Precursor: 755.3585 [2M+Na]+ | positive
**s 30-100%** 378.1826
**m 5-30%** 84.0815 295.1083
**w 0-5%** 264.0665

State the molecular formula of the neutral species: C16H26N6O2S. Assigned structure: CCCCS(=O)(=O)N1CCC(CNc2nc(C)nc3c2cnn3C)C1. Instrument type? Bruker timsTOF Pro 2. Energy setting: 40 eV. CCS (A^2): 281.0.
